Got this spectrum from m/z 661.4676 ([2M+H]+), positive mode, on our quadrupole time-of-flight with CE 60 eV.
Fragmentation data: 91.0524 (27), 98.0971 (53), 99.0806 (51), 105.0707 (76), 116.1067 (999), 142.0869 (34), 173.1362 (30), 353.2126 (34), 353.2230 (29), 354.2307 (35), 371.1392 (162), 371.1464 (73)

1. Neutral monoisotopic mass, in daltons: 330.2307
2. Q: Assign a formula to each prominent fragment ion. 116.1067 C6H14NO+, 105.0707 C8H9+, 98.0971 C6H12N+
3. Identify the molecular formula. C20H30N2O2
4. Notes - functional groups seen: urea; benzene ring
5. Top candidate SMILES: CC(NC(=O)NCCC1CCOC1)C1(c2ccccc2)CCCC1
6. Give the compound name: 3-[2-(oxolan-3-yl)ethyl]-1-[1-(1-phenylcyclopentyl)ethyl]urea
